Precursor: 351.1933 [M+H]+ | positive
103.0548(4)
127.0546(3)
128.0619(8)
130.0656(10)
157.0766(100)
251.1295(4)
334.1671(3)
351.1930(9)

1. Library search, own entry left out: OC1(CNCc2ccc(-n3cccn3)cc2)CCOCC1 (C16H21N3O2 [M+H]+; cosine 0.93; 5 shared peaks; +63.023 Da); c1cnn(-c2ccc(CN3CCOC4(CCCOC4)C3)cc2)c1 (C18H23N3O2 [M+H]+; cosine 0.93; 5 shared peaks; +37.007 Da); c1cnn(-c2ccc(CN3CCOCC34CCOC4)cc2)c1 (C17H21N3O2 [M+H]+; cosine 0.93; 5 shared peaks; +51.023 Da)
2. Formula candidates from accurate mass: C19H22N6O (+1.5 ppm), C8H25ClF2N10O (-2.6 ppm), C15H30N2O5S (-4.3 ppm), C14H22F4N6 (+5.2 ppm); 43 CHNOPSFCl formulas within 10 ppm
3. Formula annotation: C19H22N6O
4. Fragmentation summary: 157.0766 C10H9N2+, 130.0656 C9H8N+, 128.0619 C10H8+
5. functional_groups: lactam; secondary amine; benzene ring; pyrazole
6. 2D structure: Cn1nccc1C1NC(=O)CCC1NCc1ccc(-n2cccn2)cc1
7. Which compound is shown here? (5R,6R)-6-(1-methyl-1H-pyrazol-5-yl)-5-({[4-(1H-pyrazol-1-yl)phenyl]methyl}amino)piperidin-2-one
8. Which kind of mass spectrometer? Bruker timsTOF Pro 2
9. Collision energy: stepped 20/40/60 eV
10. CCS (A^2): 177.0
